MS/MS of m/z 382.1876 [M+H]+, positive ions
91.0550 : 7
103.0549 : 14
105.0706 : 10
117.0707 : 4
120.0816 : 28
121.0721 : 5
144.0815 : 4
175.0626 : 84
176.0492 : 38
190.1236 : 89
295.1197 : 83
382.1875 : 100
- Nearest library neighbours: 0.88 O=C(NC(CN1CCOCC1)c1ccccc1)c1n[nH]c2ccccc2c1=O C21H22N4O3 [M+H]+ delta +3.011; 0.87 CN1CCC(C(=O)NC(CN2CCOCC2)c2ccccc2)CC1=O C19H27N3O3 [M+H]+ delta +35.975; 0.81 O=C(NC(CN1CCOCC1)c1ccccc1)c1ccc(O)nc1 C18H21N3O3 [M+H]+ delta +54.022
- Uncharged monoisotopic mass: 381.1801
- Elemental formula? C20H23N5O3
- Assign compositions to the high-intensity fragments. 295.1197 C16H15N4O2+; 190.1236 C12H16NO+; 175.0626 C8H7N4O+
- What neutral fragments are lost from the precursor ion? C4H9NO (morpholine) to 295.1197
- Any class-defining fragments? 91.0550 = benzyl/tropylium
- What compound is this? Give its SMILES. Cn1ncc2c(O)c(C(=O)NC(CN3CCOCC3)c3ccccc3)cnc21
- MS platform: Bruker timsTOF Pro 2
- Which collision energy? stepped 20/40/60 eV
- Collision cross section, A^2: 196.0
